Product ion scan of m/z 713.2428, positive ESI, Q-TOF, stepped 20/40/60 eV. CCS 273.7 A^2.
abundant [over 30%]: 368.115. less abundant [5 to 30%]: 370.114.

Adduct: [2M+Na]+
Formula: C16H19N5O2S
Rdbe: 10
